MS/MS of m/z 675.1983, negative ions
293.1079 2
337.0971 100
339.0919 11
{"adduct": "[2M-H]-", "neutral_mass": "338.1033", "formula": "C16H19ClN2O4", "instrument": "Bruker timsTOF Pro 2", "collision_energy": "20 eV", "ccs": "243.4"}
